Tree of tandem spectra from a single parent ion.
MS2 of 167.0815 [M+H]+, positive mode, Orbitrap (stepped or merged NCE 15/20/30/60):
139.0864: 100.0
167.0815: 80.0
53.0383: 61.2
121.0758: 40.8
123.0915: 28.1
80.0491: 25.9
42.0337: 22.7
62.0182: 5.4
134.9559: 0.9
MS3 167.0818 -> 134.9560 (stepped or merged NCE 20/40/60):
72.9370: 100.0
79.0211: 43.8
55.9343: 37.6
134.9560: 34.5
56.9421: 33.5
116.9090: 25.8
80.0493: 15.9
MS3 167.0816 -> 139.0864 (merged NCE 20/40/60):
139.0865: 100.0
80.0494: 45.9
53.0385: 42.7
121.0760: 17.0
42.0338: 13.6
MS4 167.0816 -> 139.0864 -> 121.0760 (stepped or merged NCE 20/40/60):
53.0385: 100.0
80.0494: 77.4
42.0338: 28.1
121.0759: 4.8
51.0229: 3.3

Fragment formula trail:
C8H11N2O2+ -(CO)-> C7H11N2O+ -(H2O)-> C7H9N2+
- What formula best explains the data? C8H10N2O2
- Proposed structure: Cc1nc(C)c(C(=O)O)nc1C
